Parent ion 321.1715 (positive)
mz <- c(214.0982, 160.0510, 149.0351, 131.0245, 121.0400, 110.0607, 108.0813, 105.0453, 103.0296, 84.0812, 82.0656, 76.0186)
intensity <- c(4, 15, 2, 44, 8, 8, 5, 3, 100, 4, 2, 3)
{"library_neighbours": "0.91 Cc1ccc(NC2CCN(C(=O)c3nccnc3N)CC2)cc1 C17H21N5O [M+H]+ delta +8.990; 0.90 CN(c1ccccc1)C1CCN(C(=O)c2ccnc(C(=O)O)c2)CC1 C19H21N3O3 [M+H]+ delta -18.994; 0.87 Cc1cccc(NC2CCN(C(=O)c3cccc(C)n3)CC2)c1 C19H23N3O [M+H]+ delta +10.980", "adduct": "[M+H]+", "candidate_formulas": "C19H20N4O (+1.6 ppm), C8H23ClF2N8O (-2.9 ppm), C9H21FN10S (-4.1 ppm), C14H20F4N4 (+5.7 ppm), C13H24F4O4 (+9.8 ppm); 31 CHNOPSFCl formulas within 10 ppm", "formula": "C19H20N4O", "groups": "amide; aniline nitrogen; nitrile; benzene ring; pyridine; piperidine", "smiles": "Cc1cccc(NC2CCN(C(=O)c3cc(C#N)ccn3)CC2)c1", "instrument": "Bruker timsTOF Pro 2", "collision_energy": "40 eV", "ccs": "181.5"}
